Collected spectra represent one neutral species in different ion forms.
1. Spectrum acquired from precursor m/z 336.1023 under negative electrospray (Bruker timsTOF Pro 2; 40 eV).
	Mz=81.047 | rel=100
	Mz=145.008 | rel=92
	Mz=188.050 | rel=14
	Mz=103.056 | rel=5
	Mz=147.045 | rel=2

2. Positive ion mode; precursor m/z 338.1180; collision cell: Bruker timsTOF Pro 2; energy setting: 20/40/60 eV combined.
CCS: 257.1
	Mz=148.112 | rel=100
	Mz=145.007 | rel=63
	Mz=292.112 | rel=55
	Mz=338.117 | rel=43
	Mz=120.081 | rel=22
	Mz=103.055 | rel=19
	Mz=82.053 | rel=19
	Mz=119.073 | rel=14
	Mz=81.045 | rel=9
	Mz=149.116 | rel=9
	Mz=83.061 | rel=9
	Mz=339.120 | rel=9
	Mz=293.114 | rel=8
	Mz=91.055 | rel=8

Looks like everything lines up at 337.1096 from 336.1023 as [M-H]-; 337.1107 from 338.1180 as [M+H]+ neutral.
Which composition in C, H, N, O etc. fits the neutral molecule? C15H19N3O4S. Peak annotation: from the [M-H]- precursor, 188.050 C6H10N3O2S-, 145.008 C4H5N2O2S-, 103.056 C8H7-, 81.047 C4H5N2-. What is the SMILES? c1ccccc1CC(C(=O)O)N(CC)S(=O)(=O)c1cnn(C)c1.
